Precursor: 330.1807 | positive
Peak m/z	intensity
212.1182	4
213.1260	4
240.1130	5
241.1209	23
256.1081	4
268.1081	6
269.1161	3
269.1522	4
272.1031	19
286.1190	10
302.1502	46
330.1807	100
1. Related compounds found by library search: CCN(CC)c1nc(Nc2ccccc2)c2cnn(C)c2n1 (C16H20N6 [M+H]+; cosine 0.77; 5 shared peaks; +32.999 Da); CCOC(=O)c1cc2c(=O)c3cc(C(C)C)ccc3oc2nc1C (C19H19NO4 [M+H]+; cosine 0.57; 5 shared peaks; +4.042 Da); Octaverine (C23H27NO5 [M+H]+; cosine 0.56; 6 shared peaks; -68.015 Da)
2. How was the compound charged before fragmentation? [M+H]+
3. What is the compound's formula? C18H23N3O3
4. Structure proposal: O(C)c1cc(Nc2cc(C3CCC3)nc(C)n2)cc(OC)c1OC
5. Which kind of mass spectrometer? Orbitrap ID-X
6. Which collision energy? NCE 20/45/60 merged
